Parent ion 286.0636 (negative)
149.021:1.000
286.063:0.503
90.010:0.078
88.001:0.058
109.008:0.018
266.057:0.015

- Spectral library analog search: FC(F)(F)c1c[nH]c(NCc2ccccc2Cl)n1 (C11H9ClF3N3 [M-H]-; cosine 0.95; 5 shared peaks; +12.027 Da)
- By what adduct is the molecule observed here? [M-H]-
- Neutral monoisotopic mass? 287.0704
- What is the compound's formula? C12H12F3N3S
- Elemental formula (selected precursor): C12H11F3N3S-
- Putative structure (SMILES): CSc1ccc(CNc2nc(C(F)(F)F)c[nH]2)cc1
- Instrument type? Bruker timsTOF Pro 2
- CE: stepped 20/40/60 eV
- Collision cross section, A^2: 164.4
